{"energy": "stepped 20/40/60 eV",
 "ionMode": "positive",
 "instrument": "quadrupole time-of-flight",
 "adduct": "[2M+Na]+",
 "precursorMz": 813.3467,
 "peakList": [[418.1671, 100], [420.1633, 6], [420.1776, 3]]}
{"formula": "C21H25N5OS"}
